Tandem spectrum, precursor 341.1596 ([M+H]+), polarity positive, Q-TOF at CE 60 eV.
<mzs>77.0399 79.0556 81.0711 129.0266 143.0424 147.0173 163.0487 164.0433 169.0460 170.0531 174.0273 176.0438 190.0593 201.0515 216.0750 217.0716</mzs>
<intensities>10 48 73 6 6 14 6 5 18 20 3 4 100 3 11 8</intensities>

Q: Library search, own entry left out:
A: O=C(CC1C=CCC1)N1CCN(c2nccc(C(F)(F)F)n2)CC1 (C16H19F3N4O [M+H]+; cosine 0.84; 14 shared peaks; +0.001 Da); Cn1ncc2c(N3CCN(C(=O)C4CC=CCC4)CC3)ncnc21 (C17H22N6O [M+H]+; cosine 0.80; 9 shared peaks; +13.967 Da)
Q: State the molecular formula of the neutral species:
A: C16H19F3N4O
Q: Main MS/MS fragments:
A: 190.0593 C7H7F3N3+; 147.0173 C5H2F3N2+; 81.0711 C6H9+
Q: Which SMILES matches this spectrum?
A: O=C(C1CC=CCC1)N1CCN(c2nccc(C(F)(F)F)n2)CC1
